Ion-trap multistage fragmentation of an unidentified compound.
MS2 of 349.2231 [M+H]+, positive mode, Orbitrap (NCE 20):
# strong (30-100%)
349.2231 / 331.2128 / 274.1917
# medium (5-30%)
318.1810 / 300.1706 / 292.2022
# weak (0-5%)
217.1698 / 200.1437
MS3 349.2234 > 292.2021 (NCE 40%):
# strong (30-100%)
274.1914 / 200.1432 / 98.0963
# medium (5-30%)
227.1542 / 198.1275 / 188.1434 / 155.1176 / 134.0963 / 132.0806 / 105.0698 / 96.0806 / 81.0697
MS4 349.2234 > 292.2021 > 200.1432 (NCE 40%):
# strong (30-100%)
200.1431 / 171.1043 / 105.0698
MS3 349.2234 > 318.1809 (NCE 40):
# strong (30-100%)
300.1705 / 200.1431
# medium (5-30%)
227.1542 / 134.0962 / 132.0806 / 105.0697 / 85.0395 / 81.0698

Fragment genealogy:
C18H29N4O3+ -(C2H3NO)-> C16H26N3O2+ -(C2H8N2O2)-> C14H18N+
C18H29N4O3+ -(CH5N)-> C17H24N3O3+
Deduce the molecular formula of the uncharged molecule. C18H28N4O3
Connectivity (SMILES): CNC(=O)NCC(=O)NCC1CCN(CC(O)c2ccccc2)CC1
